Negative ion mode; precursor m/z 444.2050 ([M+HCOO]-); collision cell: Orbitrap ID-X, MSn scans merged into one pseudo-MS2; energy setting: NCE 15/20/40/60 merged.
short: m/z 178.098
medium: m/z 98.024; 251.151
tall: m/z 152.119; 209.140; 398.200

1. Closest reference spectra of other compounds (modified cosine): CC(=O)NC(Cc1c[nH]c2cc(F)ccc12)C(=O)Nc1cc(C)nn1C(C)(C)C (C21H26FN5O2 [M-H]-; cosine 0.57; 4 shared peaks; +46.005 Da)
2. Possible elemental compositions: C17H31F2NO7 (-0.2 ppm), C21H26FN5O2 (-0.6 ppm), C18H27F2N5O3 (-3.5 ppm); 31 CHNOPSFCl formulas within 5 ppm
3. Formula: C21H26FN5O2
4. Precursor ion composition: C22H27FN5O4-
5. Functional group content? amide; benzene ring; indole; pyrazole; aryl fluoride
6. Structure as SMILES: CC(=O)NC(Cc1c[nH]c2cc(F)ccc12)C(=O)Nc1cc(CC(C)(C)C)[nH]n1
